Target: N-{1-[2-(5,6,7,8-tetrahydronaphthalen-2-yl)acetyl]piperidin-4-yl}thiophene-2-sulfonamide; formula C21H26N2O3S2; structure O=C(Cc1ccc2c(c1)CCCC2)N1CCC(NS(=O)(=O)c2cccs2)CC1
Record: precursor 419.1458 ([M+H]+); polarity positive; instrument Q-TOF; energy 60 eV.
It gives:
- intense [over 30%]: 145.102 [C11H13+]
- moderate [5 to 30%]: 84.081 [C5H10N+], 91.054 [C7H7+], 105.070 [C8H9+], 115.055 [C9H7+], 117.070 [C9H9+], 130.078 [C10H10+]
Ion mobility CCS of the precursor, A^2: 203.5
